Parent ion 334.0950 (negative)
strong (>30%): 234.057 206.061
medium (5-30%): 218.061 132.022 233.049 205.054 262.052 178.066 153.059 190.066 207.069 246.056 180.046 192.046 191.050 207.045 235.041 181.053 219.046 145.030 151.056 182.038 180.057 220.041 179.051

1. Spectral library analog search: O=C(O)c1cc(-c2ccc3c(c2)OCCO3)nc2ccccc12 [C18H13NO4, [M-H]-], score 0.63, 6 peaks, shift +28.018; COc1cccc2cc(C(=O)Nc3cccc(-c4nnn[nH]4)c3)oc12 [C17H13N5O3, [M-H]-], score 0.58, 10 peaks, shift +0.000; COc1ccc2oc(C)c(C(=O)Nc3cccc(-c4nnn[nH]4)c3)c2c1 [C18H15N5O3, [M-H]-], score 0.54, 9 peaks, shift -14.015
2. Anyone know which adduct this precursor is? [M-H]-
3. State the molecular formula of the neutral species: C17H13N5O3
4. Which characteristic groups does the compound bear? amide, methoxy, benzene ring, furan
5. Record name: 5-methoxy-N-[3-(1H-1,2,3,4-tetrazol-5-yl)phenyl]-1-benzofuran-3-carboxamide
6. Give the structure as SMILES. COc1ccc2occ(C(=O)Nc3cccc(-c4nnn[nH]4)c3)c2c1
7. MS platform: Bruker timsTOF Pro 2
8. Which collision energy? 60 eV
9. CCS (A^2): 177.8
